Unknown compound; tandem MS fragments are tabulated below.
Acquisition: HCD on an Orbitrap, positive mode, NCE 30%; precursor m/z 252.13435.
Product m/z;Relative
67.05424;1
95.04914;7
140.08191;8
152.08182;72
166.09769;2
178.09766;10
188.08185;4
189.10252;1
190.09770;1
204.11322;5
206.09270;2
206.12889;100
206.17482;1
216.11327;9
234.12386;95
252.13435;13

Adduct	[M+H]+
Formula	C12H17N3O3
Groups	carboxylic acid, aniline nitrogen, piperidine
Smiles	CCn1ccnc(N2CCC(C(=O)O)CC2)c1=O
